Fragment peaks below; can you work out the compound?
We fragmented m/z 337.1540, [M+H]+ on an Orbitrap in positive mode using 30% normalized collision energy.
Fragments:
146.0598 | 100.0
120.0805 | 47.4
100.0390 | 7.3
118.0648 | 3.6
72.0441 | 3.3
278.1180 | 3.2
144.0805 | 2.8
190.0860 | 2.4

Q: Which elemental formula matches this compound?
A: C20H20N2O3
Q: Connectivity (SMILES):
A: CN1C(=O)COC(C(=O)N2Cc3ccccc3C2)C1c1ccccc1
